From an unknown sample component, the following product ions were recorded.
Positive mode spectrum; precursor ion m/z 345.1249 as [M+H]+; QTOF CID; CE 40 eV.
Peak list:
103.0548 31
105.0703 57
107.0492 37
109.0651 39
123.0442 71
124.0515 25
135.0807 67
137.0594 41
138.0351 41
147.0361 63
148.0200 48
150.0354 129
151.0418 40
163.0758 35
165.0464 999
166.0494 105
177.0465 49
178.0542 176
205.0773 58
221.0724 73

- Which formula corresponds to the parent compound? C18H17FN2O4
- Putative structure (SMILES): COc1ccc(OCC(O)Cn2cnc3cc(F)ccc3c2=O)cc1
- What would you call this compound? 7-fluoro-3-[2-hydroxy-3-(4-methoxyphenoxy)propyl]-3,4-dihydroquinazolin-4-one
